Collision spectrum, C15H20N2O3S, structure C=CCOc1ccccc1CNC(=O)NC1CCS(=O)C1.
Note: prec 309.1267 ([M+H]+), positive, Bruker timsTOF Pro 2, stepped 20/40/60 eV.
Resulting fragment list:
intermediate at m/z 85.0106 [C4H5S+],103.0212 [C4H7OS+],107.0494 [C7H7O+],119.0859 [C9H11+],132.0572 [C9H8O+],146.0273 [C5H8NO2S+].
dominant at m/z 91.0544 [C7H7+],102.0375 [C4H8NS+],120.0483 [C4H10NOS+],147.0812 [C10H11O+].
